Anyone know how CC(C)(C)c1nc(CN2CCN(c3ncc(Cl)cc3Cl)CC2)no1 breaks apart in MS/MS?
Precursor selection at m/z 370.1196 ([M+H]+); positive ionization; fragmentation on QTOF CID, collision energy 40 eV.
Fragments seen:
strong (>30%): 188.9992 215.0149 229.0180 244.0408
medium (5-30%): 82.0657 98.0845 186.9832 200.9991 212.9983 213.9952 216.0127 228.0100
